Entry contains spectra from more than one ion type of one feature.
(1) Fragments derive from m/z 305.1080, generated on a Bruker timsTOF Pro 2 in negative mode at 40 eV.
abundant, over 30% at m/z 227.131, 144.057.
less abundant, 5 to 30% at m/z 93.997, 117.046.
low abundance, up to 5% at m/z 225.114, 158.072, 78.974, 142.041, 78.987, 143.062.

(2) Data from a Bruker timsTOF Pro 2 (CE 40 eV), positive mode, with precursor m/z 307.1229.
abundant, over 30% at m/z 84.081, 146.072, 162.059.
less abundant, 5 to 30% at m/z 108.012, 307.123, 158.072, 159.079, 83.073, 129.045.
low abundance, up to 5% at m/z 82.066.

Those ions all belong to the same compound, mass 306.1153 from 305.1080 as [M-H]-, 306.1156 from 307.1229 as [M+H]+.
1. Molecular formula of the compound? C14H18N4O2S
2. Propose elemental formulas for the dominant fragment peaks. from the [M-H]- precursor, 227.131 C13H15N4-, 225.114 C13H13N4-, 158.072 C9H8N3-, 144.057 C8H6N3-, 93.997 CH4NO2S-
3. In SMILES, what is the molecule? CS(=O)(=O)N1CCCC(Nc2ncnc3ccccc23)C1
